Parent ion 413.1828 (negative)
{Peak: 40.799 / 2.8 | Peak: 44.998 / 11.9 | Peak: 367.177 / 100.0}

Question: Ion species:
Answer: [M+HCOO]-
Question: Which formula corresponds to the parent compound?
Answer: C20H24N4O3
Question: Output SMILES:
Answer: CCc1cccc2c(CC(=O)N3CC(OC)CC3c3nnc(C)o3)c[nH]c12
Question: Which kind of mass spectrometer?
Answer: Orbitrap ID-X
Question: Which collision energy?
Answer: NCE 15
